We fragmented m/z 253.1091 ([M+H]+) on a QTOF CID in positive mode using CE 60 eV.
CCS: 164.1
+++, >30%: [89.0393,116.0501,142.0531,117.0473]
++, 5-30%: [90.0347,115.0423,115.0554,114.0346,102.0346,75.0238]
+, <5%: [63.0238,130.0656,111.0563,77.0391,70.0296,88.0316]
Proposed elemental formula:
C14H12N4O
Structure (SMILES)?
Cc1nccc(Oc2ccc(-n3cccn3)cc2)n1
